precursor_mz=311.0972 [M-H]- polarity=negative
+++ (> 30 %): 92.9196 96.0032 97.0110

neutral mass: 312.1045
formula: C16H16N4OS
precursor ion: C16H15N4OS-
groups: amide, pyridine, thiophene, pyrazole
smiles: Cn1nc(-c2ccncc2)cc1CNC(=O)Cc1cccs1
instrument: Orbitrap ID-X
collision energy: 60% (normalized)
